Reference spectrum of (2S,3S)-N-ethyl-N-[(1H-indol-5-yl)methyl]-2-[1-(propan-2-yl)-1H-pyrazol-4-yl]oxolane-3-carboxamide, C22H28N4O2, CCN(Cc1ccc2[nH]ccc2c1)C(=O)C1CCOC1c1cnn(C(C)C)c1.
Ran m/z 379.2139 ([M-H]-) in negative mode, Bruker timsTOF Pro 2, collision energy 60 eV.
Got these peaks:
91.0296 4
105.0448 3
106.0565 4
107.0620 40
108.0815 41
109.0779 8
112.0777 71
119.0614 8
120.0806 6
123.0928 6
133.0404 22
149.1084 100
151.0878 4
161.1051 5
161.1097 22
179.1175 13
